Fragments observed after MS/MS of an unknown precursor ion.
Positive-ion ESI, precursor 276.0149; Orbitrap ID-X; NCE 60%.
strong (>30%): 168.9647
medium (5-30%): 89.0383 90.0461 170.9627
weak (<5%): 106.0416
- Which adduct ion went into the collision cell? [M+H]+
- Identify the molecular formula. C11H15BrClN
- Propose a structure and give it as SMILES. CCN(CCCl)Cc1ccccc1Br
- Identity: DSP 4
